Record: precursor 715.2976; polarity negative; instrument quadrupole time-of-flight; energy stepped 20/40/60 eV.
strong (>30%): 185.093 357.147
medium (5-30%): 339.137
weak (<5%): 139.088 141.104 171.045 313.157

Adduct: [2M-H]-
Formula: C19H22N2O5
Fragments: 357.147 C19H21N2O5-; 339.137 C19H19N2O4-; 185.093 C8H13N2O3-
Groups: carboxylic acid; amide; benzene ring; piperidine; furan
Smiles: CNC(=O)C1CCC(C(=O)O)N(C(=O)Cc2coc3cc(C)ccc23)C1
